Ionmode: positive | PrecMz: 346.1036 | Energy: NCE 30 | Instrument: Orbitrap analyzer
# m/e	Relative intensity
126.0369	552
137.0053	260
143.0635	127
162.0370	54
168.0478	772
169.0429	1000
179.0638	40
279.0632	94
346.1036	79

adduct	[M+H]+
formula	C17H19N3OS2
groups	amide; thiophene; thiazole
smiles	Cc1csc(CCNC(=O)CC(c2ccsc2)n2cccc2)n1
name	EiM08-39271
